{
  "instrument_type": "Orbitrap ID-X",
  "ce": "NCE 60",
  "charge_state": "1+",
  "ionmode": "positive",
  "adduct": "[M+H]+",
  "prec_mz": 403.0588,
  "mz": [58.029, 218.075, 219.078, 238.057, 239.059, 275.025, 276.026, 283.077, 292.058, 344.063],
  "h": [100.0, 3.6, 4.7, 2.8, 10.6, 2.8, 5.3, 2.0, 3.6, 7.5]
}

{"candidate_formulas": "C16H16F2N2O4S2 (-1.1 ppm), C11H17ClFN4O7P (+1.9 ppm), C24H12F2O2S (-2.7 ppm); 128 CHNOPSFCl formulas within 5 ppm", "formula": "C16H16F2N2O4S2", "smiles": "c1(SCCNS(=O)(=O)c2ccccc2)cc(F)c(OCC(N)=O)c(F)c1", "name": "PEPA"}
